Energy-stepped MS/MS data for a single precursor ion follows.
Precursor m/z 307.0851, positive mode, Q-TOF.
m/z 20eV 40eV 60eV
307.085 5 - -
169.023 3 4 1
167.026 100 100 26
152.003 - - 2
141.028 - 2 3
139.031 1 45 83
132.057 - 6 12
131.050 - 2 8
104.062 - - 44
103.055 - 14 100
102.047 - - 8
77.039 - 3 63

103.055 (C8H7+) becomes the base peak at high energy, while 167.026 (C9H8ClO+) holds that role at low energy.
Adduct	[M+H]+
Fragments	167.026 C9H8ClO+, 139.031 C8H8Cl+, 104.062 C8H8+, 103.055 C8H7+, 77.039 C6H5+
Formula	C15H15ClN2O3
Smiles	c1c(Cl)cc2c(c1CN1CC3C(=O)NC(=O)C3C1)OCC2
